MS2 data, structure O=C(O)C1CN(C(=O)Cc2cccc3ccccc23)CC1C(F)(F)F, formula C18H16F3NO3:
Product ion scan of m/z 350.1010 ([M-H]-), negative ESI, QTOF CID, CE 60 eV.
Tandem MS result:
85.009 10 / 94.030 7 <C5H4NO-> / 109.026 6 <C4H4F3-> / 113.003 2 / 114.037 24 / 118.047 23 <C5H6F2N-> / 141.070 41 <C11H9-> / 142.031 13 <C6H5FNO2-> / 162.038 10 <C6H6F2NO2-> / 166.066 100 <C12H8N-> / 167.050 4 <C12H7O-> / 182.043 5 <C6H7F3NO2-> / 218.098 2
